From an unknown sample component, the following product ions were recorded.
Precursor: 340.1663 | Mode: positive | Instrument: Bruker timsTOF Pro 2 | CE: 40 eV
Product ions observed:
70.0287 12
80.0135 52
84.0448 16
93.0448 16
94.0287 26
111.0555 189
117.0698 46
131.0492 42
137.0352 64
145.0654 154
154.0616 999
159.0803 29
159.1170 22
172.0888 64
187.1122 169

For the [M+H]+ case the neutral comes to 340.1663 - 1.0073 = 339.1590 Da.
How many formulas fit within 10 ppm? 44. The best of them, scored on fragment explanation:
C16H22FN3O4 -1.2 ppm, 100%
C19H21N3O3 +2.2 ppm, 100%
C14H22ClN7O +4.7 ppm, 100%
Result: C19H21N3O3 (+2.2 ppm, RDBE 11). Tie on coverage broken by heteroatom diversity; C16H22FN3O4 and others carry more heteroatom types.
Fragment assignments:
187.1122 C13H15O+, loss of C6H7N3O2
154.0616 C6H8N3O2+, loss of C13H14O
145.0654 C10H9O+, loss of C9H13N3O2
137.0352 C6H5N2O2+, loss of C13H17NO
117.0698 C9H9+, loss of C10H13N3O3
111.0555 C5H7N2O+, loss of C14H15NO2
80.0135 C4H2NO+, loss of C15H20N2O2
Candidate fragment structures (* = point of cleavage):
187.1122 *C(c1oc2ccccc2c1C)C(C)C
154.0616 *NC(=O)c1ccc(=O)n(C)n1
145.0654 *C(*)c1oc2ccccc2c1C
137.0352 *C(=O)c1ccc(=O)n(C)n1
Verdict: 1-methyl-N-[2-methyl-1-(3-methyl-1-benzofuran-2-yl)propyl]-6-oxo-1,6-dihydropyridazine-3-carboxamide, formula C19H21N3O3, SMILES Cc1c(C(NC(=O)c2ccc(=O)n(C)n2)C(C)C)oc2ccccc12.
